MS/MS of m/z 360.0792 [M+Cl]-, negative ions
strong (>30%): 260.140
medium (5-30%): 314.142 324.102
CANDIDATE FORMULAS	C14H19N3O4S (+0.5 ppm), C14H25ClFNS2 (-0.9 ppm), C14H16F5NO2 (-1.0 ppm), C15H15N7S (-3.6 ppm); 29 CHNOPSFCl formulas within 5 ppm
FORMULA	C14H19N3O4S
FRAGMENTS	324.102 C14H18N3O4S-; 260.140 C14H18N3O2-
RDBE	7
GROUPS	amide; aniline nitrogen; sulfonamide; benzene ring
SMILES	Cc1cc2c(cc1NC(=O)C1CCOC1)N(C)S(=O)(=O)N2C
INSTRUMENT	Orbitrap ID-X
COLLISION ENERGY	NCE 20
